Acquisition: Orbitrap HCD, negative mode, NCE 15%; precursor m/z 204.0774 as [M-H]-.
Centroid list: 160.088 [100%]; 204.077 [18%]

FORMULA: C10H11N3O2
NEUTRAL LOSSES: CO2 (carbon dioxide) to 160.088
SMILES: CCn1ncc2c(C(=O)O)cc(C)nc21
NAME: 1-ethyl-6-methyl-1H-pyrazolo[3,4-b]pyridine-4-carboxylic acid
